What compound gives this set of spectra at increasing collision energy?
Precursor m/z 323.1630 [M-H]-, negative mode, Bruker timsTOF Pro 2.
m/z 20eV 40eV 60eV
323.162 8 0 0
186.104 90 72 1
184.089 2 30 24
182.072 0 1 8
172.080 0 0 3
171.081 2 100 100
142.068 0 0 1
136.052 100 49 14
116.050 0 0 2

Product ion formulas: 186.104 C11H12N3-, 184.089 C11H10N3-, 136.052 C6H6N3O-. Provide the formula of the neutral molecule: C17H20N6O. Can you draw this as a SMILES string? Cc1ccccc1-c1cc(NC(=O)Nc2c(C)n[nH]c2C)n(C)n1.
